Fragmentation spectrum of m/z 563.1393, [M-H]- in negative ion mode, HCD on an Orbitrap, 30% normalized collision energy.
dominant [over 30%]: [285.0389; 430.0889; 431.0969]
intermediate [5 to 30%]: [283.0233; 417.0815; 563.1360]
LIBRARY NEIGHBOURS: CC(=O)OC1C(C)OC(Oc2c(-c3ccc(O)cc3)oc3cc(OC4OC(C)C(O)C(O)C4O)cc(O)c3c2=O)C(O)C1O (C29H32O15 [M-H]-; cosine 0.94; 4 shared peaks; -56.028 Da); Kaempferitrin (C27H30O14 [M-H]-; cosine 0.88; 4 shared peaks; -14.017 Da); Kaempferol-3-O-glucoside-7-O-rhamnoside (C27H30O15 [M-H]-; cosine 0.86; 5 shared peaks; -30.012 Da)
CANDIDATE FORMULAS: C34H20F4N2O2 (+0.9 ppm), C26H28O14 (-2.4 ppm), C25H35Cl2FN2O3S2 (+2.8 ppm), C21H28N2O16 (+4.8 ppm); 384 CHNOPSFCl formulas within 5 ppm
FORMULA: C26H28O14
NEUTRAL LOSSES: C5H8O4 (an anhydropentose) to 431.0969, C6H10O4 (an anhydro-deoxyhexose) to 417.0815
CLASS: Flavonoids / Flavonoid glycosides
SMILES: CC1OC(Oc2cc(O)c3c(=O)c(OC4OCC(O)C(O)C4O)c(-c4ccc(O)cc4)oc3c2)C(O)C(O)C1O
NAME: Kaenpferol 3-xyloside 7-rhamnoside
REPORTED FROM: Vicia faba, Lotus tenuis, Lotus hirsutus, Lotus edulis
